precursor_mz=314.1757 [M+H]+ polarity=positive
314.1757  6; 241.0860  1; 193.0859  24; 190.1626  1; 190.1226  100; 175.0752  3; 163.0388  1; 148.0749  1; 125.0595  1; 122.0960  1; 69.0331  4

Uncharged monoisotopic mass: 313.1678
Top-ranked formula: C19H23NO3
Enter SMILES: Cc1ccc(NC(=O)CCCOc2ccccc2OC)cc1C
Instrument: Orbitrap ID-X
CE: 15% (normalized)
